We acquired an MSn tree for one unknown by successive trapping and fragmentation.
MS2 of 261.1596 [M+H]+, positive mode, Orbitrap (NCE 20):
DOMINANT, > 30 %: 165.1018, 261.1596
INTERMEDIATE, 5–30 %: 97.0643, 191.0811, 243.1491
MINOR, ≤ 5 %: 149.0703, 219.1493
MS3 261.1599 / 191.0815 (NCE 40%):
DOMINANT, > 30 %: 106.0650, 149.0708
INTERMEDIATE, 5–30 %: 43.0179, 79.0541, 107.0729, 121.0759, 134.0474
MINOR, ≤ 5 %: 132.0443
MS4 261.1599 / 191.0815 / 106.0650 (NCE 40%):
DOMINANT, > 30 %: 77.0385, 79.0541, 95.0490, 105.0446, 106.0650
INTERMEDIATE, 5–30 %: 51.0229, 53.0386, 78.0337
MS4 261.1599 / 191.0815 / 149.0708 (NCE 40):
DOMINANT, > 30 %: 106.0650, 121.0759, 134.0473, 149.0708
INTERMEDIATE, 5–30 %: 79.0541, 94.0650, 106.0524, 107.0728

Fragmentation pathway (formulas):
C15H21N2O2+, minus C5H10 gives C10H11N2O2+, minus C3H3NO2 gives C7H8N+
C15H21N2O2+, minus C5H10 gives C10H11N2O2+, minus C2H2O gives C8H9N2O+
FORMULA	C15H20N2O2
SMILES	CC(=O)Nc1cccc(NC(=O)C2CC2(C)C)c1C
